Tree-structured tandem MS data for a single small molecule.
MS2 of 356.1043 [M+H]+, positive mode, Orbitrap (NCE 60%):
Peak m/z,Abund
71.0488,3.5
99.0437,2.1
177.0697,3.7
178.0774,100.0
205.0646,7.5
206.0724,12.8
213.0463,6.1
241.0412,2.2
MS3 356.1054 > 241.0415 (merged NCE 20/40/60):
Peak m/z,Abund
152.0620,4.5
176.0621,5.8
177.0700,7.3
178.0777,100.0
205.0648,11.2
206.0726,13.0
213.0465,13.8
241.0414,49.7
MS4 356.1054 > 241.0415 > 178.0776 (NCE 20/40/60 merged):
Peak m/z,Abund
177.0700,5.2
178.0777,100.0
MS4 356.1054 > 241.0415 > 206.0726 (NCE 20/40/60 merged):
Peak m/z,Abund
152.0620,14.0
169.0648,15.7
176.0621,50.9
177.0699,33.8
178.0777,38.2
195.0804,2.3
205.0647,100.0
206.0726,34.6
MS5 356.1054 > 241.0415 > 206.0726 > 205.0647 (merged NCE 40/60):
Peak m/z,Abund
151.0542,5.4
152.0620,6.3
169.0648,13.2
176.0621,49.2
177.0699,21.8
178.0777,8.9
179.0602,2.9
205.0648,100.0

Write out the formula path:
C20H19ClNO3+ -(C5H9NO2)-> C15H10ClO+ -(CClO)-> C14H10+
C20H19ClNO3+ -(C5H9NO2)-> C15H10ClO+ -(Cl)-> C15H10O+ -(H)-> C15H9O+
Proposed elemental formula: C20H18ClNO3. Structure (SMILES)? O=C(NCc1oc2ccc(Cl)cc2c1-c1ccccc1)C1CCOC1.
